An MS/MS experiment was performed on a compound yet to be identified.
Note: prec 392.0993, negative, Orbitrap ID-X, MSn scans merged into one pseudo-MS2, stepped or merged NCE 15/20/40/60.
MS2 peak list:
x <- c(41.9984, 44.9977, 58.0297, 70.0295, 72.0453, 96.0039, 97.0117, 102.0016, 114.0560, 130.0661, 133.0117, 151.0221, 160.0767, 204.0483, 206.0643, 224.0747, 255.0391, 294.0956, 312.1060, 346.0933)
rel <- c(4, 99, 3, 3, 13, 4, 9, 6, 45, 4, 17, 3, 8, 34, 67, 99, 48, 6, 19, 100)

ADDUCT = [M+HCOO]-
NEUTRAL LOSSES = CH2O2 (formic acid from the adduct) to 346.0933
FORMULA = C18H21NO2S2
SMILES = O=C(CSCc1ccccc1)NCC1(O)CCCc2sccc21
